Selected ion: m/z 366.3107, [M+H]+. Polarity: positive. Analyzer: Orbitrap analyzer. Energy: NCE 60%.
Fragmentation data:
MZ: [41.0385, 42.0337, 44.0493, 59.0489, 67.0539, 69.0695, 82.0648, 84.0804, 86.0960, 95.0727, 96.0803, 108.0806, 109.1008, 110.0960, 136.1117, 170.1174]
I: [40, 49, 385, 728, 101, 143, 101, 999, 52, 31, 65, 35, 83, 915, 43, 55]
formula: C21H39N3O2
smiles: CCC(OC1CCCC1)C(=O)NCC1(N2CCCCC2)CCN(C)CC1
